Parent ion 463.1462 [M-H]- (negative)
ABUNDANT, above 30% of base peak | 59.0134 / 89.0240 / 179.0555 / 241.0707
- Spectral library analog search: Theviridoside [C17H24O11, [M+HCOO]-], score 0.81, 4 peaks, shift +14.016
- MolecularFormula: C19H28O13
- What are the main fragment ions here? 241.0707 C11H13O6-; 179.0555 C6H11O6-; 59.0134 C2H3O2-
- Compound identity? Diderroside
- 2D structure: COC(=O)C1=COC(OC2OC(CO)C(O)C(O)C2O)C(C(C)OC(C)=O)C1CC(=O)O
- Identify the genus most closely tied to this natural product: Calycophyllum
- Instrument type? Orbitrap ID-X
- CE: NCE 15
